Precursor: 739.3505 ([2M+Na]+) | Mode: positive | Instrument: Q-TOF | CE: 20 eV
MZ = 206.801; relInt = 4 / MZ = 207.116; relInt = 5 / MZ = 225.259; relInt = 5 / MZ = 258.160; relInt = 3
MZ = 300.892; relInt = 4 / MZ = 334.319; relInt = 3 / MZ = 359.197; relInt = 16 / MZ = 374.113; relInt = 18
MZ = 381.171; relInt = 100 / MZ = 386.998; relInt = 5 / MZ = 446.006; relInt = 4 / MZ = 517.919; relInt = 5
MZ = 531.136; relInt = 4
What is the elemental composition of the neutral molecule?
C19H23FN4O2
Proposed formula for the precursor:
C38H46F2N8NaO4+
Inferred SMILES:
O=C(c1ccc(F)cc1)N1CCN(Cc2nc(C3CCCC3)no2)CC1
